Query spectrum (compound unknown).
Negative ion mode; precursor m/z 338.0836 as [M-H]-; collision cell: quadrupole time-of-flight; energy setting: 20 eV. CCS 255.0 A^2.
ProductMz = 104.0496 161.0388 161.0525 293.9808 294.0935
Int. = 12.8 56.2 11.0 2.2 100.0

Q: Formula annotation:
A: C19H14FNO4
Q: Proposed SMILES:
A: c1cccc(C(NC(=O)c2ccc(-c3ccc(F)cc3)o2)C(=O)O)c1
